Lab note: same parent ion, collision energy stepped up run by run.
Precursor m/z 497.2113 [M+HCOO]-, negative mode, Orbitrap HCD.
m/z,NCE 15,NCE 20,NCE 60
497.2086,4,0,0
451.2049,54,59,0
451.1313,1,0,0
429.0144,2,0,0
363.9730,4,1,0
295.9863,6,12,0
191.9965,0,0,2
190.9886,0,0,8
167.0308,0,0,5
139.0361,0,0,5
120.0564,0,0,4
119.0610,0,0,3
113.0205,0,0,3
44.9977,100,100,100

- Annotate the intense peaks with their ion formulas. 451.2049 C24H25F2N6O-
- Which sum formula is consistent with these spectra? C24H26F2N6O
- Structural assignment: CC(NC(=O)CCc1ccc(F)c(F)c1)c1cncc(N2CCN(c3ccccn3)CC2)n1
